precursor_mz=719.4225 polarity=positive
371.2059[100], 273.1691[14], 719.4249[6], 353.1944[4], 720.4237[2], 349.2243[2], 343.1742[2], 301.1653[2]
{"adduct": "[2M+Na]+", "neutral_mass": "348.2161", "formula": "C18H28N4O3", "precursor_ion": "C36H56N8NaO6+", "fragments": "371.2059 C18H28N4NaO3+, 353.1944 C18H26N4NaO2+, 273.1691 C13H22N4NaO+", "smiles": "CC(C)N(C)c1cnn(C2CCCN(C(=O)C3(O)CCC3)C2)c(=O)c1", "instrument": "Bruker timsTOF Pro 2", "collision_energy": "stepped 20/40/60 eV", "ccs": "274.3"}
